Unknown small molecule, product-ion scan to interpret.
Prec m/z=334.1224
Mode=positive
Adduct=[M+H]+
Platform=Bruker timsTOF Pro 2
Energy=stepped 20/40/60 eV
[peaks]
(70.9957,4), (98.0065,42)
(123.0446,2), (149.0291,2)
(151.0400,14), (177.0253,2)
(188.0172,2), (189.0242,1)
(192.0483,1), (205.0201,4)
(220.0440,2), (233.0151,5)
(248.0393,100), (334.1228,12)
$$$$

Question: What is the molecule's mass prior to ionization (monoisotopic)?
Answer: 333.1147
Question: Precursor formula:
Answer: C16H20N3O3S+
Question: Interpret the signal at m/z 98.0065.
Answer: C4H4NS+
Question: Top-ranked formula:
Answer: C16H19N3O3S
Question: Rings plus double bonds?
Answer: 9
Question: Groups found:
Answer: amide, methoxy, primary amine, benzene ring, pyrrolidine, thiazole
Question: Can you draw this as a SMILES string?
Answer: COc1cc(C(=O)N2CCC(N)C2)ccc1OCc1cscn1
